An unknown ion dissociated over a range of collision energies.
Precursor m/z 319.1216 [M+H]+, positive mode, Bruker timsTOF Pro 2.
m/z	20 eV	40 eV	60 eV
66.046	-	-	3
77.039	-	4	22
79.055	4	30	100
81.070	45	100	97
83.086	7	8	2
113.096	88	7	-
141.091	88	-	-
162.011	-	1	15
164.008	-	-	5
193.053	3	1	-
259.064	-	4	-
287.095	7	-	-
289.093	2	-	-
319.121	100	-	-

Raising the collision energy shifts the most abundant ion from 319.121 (C17H20ClN2O2+) to 79.055 (C6H7+).
{"fragments": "162.011 C9H5ClN+, 141.091 C8H13O2+, 113.096 C7H13O+, 81.070 C6H9+, 79.055 C6H7+, 77.039 C6H5+", "formula": "C17H19ClN2O2", "smiles": "C1CC(CCOC)(C(=O)Nc2ccc3cccc(Cl)c3n2)C1", "name": "N-(8-chloroquinolin-2-yl)-1-(2-methoxyethyl)cyclobutane-1-carboxamide"}
